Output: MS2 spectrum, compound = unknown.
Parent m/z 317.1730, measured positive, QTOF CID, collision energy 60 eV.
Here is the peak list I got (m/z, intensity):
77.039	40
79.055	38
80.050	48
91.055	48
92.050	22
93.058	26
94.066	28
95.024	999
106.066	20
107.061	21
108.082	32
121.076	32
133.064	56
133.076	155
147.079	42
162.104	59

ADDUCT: [M+H]+
FORMULA: C15H20N6O2
SMILES: COCc1n[nH]c(C2CN(C(=O)c3cn[nH]c3)CC2C2CC2)n1
